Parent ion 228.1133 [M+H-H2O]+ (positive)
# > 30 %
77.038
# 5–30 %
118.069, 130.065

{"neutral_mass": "245.1164", "formula": "C13H15N3O2", "fragments": "130.065 C9H8N+; 77.038 C6H5+", "groups": "amide; benzene ring", "smiles": "n1c(C)noc1CCCC(=O)Nc1ccccc1", "instrument": "Bruker timsTOF Pro 2", "collision_energy": "60 eV", "ccs": "148.5"}
